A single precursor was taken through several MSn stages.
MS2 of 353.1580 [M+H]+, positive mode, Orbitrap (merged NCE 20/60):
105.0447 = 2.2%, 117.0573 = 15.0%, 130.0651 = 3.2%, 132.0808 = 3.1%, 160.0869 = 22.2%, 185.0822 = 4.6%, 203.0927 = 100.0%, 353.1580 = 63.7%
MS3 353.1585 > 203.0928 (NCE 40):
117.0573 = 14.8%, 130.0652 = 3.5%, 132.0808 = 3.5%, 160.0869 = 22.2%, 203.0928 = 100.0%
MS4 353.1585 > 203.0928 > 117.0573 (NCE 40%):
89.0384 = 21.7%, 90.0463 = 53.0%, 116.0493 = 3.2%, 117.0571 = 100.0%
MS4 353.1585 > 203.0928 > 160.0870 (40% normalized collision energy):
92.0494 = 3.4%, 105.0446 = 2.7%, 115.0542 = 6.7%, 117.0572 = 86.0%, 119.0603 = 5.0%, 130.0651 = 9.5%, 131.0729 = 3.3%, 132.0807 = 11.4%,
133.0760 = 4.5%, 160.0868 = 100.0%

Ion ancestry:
C17H20F3N4O+ -(C7H9F3)-> C10H11N4O+ -(CHNO)-> C9H10N3+
- Formula: C17H19F3N4O
- Canonical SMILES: Cn1nc(-c2cccnc2)cc1C(=O)NC1(C(F)(F)F)CCCCC1
